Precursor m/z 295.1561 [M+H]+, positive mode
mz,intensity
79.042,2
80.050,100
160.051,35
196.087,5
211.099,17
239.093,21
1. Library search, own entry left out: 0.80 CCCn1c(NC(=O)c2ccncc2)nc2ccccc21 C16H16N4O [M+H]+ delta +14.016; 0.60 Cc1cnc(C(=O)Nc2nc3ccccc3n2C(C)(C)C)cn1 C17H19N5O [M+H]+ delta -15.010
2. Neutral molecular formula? C17H18N4O
3. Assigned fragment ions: 239.093 C13H11N4O+; 160.051 C8H6N3O+; 80.050 C5H6N+
4. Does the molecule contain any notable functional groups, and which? amide, benzene ring, pyridine, imidazole
5. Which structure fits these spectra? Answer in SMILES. CC(C)(C)n1c(NC(=O)c2ccncc2)nc2ccccc21
6. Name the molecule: N-(1-tert-butyl-1H-1,3-benzodiazol-2-yl)pyridine-4-carboxamide
7. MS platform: Bruker timsTOF Pro 2
8. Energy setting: 40 eV
9. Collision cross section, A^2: 175.4
